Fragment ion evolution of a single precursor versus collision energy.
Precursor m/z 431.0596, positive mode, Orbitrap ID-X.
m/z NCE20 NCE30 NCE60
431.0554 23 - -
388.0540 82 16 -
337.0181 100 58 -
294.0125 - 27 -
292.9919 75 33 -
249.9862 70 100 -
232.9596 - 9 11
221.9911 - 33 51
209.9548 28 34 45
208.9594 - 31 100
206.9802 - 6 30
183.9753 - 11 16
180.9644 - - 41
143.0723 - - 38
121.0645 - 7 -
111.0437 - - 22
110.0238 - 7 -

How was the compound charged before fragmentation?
[M+H]+
What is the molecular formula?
C20H19BrN2O4
Propose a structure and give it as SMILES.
CC1=C(C(=O)OCCOc2ccccc2)C(c2ccc(Br)cc2)NC(=O)N1
